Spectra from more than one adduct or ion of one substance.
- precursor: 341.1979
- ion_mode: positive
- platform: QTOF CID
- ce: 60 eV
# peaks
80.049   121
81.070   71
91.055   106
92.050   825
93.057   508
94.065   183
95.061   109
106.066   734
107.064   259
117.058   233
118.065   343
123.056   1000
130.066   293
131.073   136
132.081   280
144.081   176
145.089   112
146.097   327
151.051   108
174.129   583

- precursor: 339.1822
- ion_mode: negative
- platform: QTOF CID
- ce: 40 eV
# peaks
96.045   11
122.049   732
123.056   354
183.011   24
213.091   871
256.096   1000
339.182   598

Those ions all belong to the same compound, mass 340.1906 from 341.1979 as [M+H]+; 340.1895 from 339.1822 as [M-H]-.
formula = C19H24N4O2
fragments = from the [M+H]+ precursor, 174.129 C12H16N+; 123.056 C6H7N2O+; 106.066 C7H8N+; 93.057 C6H7N+; 92.050 C6H6N+
smiles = Cc1nc(C(=O)NC(c2cccnc2)C2CCCCC2)c(=O)[nH]c1C
